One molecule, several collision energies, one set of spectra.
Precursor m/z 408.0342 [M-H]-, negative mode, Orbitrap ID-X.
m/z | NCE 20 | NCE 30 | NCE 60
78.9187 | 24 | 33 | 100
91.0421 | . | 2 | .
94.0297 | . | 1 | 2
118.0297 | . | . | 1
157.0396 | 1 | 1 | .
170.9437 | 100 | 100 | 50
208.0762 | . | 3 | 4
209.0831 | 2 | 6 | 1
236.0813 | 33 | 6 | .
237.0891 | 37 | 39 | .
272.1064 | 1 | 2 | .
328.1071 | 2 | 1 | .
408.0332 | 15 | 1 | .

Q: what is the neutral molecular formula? C20H16BrN3O2
Annotation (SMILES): O=C(NN=Cc1ccncc1)c1ccc(COc2ccccc2Br)cc1
